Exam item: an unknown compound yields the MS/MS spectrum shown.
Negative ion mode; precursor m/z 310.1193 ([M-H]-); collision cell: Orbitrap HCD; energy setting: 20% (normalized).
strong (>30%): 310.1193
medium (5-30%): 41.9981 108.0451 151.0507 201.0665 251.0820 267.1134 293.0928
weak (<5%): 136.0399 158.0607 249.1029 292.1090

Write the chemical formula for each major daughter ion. 267.1134 C16H15N2O2-; 151.0507 C7H7N2O2-; 41.9981 CNO-
Loss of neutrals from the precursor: CHNO (isocyanic acid) to 267.1134
Give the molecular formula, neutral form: C17H17N3O3
Count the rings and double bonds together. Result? 11
What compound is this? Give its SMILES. Cc1cc(C(=O)N2Cc3ccccc3CC2C(N)=O)cc(=O)[nH]1
